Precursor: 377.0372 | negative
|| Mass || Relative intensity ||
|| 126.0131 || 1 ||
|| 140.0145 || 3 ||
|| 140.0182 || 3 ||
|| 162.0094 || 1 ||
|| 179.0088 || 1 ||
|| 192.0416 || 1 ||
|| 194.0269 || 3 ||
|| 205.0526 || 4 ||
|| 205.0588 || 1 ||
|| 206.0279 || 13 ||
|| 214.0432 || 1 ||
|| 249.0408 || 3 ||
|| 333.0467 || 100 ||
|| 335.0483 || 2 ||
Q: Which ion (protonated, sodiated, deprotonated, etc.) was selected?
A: [M-H]-
Q: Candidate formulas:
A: C9H17Cl2FN6O3S (+0.2 ppm), C17H15ClN2O4S (+1.0 ppm), C21H9F3N2S (+1.6 ppm), C13H13F3N4O2S2 (+3.4 ppm), C17H12ClFN2O5 (+6.9 ppm); 197 CHNOPSFCl formulas within 10 ppm
Q: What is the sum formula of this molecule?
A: C17H15ClN2O4S
Q: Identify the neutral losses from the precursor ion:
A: CO2 (carbon dioxide) to 333.0467
Q: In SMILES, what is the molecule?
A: c1ccc(Cl)c(N2CCC(N(C)C(=O)c3ccc(C(=O)O)s3)C2=O)c1
Q: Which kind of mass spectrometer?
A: Bruker timsTOF Pro 2
Q: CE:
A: 20 eV
Q: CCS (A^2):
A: 199.0
